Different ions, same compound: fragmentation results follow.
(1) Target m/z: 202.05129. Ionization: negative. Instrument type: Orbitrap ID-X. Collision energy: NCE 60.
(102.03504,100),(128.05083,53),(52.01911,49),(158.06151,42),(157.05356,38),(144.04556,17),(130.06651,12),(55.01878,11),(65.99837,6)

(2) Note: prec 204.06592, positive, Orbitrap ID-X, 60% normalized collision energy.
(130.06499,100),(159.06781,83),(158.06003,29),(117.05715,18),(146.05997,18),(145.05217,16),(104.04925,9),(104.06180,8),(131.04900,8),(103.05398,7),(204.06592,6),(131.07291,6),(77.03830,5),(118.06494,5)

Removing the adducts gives 203.0586 from 202.05129 as [M-H]-; 203.0586 from 204.06592 as [M+H]+.
What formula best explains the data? C11H9NO3
Note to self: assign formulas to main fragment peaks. from the [M+H]+ precursor, 159.06781 C10H9NO+; 158.06003 C10H8NO+; 146.05997 C9H8NO+; 130.06499 C9H8N+; 117.05715 C8H7N+
Into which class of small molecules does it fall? Organoheterocyclic compounds > Quinolines and derivatives
Which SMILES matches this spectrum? O=C(O)Cn1ccc(=O)c2ccccc21
